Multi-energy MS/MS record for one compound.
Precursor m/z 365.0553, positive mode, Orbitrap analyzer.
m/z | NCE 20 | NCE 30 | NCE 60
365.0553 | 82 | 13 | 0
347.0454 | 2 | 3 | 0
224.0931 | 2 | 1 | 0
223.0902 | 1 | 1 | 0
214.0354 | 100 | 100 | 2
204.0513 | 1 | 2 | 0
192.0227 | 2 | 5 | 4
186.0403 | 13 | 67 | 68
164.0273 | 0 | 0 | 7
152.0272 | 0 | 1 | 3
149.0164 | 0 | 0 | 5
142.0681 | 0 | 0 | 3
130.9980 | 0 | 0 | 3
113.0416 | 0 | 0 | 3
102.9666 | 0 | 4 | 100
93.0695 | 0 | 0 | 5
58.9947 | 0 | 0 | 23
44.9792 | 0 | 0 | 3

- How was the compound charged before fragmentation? [M+H]+
- Label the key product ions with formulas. 214.0354 C9H12NOS2+, 186.0403 C8H12NS2+, 58.9947 C2H3S+
- Assigned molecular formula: C15H16N4OS3
- Proposed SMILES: CC(C)(C)c1csc(SCC(=O)Nc2cccc3nsnc23)n1
- Which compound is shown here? N-(2,1,3-benzothiadiazol-4-yl)-2-[(4-tert-butyl-1,3-thiazol-2-yl)sulfanyl]acetamide
